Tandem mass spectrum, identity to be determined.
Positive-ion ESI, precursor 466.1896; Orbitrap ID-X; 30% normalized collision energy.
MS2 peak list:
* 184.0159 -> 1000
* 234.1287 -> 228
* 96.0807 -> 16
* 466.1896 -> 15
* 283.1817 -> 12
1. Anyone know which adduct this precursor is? [M+H]+
2. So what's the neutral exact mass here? 465.1831
3. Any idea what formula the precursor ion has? C23H30ClFN3O4+
4. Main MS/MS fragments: 234.1287 C14H17FNO+; 184.0159 C8H7ClNO2+
5. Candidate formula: C23H29ClFN3O4
6. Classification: Benzene and substituted derivatives / Benzoic acids and derivatives
7. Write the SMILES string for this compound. c1c(N)c(Cl)cc(C(=O)NC2CCN(CCCOc3ccc(F)cc3)CC2OC)c1OC
8. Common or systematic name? cisapride
